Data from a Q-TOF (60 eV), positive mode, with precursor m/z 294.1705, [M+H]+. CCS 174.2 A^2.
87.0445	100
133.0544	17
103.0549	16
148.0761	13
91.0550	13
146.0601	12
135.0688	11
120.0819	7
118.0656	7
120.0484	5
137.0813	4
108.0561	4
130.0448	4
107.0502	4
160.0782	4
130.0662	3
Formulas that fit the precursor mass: C16H23NO4 (+1.8 ppm), C14H28FNS2 (-5.1 ppm), C9H20FN7O3 (+7.0 ppm); 14 CHNOPSFCl formulas within 10 ppm. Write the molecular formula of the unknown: C16H23NO4. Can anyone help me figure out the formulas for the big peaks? 148.0761 C9H10NO+; 133.0544 C8H7NO+; 103.0549 C8H7+; 91.0550 C7H7+; 87.0445 C4H7O2+. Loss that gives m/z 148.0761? C7H14O3. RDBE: 6. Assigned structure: CCOC(=O)CCCN1CCOC(c2cccc(O)c2)C1.
